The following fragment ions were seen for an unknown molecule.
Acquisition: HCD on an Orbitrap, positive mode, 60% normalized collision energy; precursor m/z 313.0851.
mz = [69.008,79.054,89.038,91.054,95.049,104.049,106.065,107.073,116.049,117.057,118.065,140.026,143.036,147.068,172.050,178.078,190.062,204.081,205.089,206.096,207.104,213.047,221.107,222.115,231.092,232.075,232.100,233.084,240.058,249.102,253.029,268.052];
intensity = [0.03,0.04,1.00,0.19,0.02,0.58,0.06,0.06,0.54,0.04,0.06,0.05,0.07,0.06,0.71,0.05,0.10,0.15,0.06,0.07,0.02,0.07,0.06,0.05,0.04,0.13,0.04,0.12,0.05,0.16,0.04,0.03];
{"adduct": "[M+H]+", "neutral_mass": "312.0778", "precursor_ion": "C16H14ClN4O+", "fragments": "172.050 C9H6N3O+; 104.049 C7H6N+; 89.038 C7H5+", "formula": "C16H13ClN4O", "rdbe": "12", "groups": "amide; benzene ring; aryl chloride", "smiles": "Cc1ccc(NC(=O)c2n[nH]nc2-c2ccccc2)cc1Cl", "name": "N-(3-chloro-4-methylphenyl)-4-phenyl-1H-1,2,3-triazole-5-carboxamide"}
